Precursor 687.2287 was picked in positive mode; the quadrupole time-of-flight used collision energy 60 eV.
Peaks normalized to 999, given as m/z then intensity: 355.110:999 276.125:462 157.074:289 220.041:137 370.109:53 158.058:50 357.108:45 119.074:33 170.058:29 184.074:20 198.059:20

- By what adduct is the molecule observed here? [2M+Na]+
- Monoisotopic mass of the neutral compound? 332.1195
- Identify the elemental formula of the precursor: C34H40N4NaO6S2+
- Determine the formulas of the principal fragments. 158.058 C8H9NNaO+; 157.074 C8H10N2Na+; 119.074 C8H9N+
- What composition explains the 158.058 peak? C8H9NNaO+
- So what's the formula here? C17H20N2O3S
- how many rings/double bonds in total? 9
- Groups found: amide, aniline nitrogen, sulfonamide, benzene ring
- 2D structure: Cc1cccc(C(=O)NC(C)c2ccccc2NS(C)(=O)=O)c1
